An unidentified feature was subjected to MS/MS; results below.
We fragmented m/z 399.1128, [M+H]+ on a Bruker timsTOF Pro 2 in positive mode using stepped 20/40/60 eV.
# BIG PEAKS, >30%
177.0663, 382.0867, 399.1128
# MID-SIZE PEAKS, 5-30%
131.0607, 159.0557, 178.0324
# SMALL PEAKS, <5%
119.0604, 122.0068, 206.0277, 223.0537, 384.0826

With [M+H]+ as the ion type, we get M = 399.1128 - 1.0073 = 398.1055.
formula_candidates=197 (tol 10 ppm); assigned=C19H18N4O4S; error=+1.6 ppm; rdbe=13
So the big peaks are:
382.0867 C19H16N3O4S+, loss of ammonia (H3N)
223.0537 C10H11N2O2S+, loss of C9H8N2O2
178.0324 C9H8NOS+, loss of C10H11N3O3
177.0663 C9H9N2O2+, loss of C10H10N2O2S
159.0557 C9H7N2O+, loss of C10H12N2O3S
131.0607 C8H7N2+, loss of C11H12N2O4S
122.0068 C6H4NS+, loss of C13H15N3O4
Interpreted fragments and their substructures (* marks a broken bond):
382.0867 *C(=O)c1c(NC(=O)COC(=O)Cn2cnc3ccccc32)sc2c1CCC2
223.0537 *CC(=O)Nc1sc2c(c1C(N)=O)CCC2
178.0324 *CC(=O)Nc1sc2c(c1*)CCC2
177.0663 *OC(=O)Cn1cnc2ccccc21
Confirmed: C(N)(=O)c1c(NC(=O)COC(=O)Cn2cnc3ccccc32)sc2c1CCC2 (C19H18N4O4S).
